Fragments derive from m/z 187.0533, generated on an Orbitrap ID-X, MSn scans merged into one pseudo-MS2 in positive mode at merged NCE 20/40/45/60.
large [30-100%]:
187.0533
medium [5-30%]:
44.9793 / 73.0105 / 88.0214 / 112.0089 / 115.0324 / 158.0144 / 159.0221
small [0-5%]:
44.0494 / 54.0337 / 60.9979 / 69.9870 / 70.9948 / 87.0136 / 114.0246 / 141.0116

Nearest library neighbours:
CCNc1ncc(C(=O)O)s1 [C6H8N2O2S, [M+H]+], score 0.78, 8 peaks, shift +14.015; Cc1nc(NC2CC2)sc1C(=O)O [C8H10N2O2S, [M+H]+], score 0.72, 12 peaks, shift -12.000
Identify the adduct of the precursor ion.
[M+H]+
Which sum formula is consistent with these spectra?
C7H10N2O2S
Which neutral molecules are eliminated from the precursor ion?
C2H4 (ethylene) to 159.0221
What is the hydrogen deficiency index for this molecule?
4
What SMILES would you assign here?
CCNc1nc(C)c(C(=O)O)s1
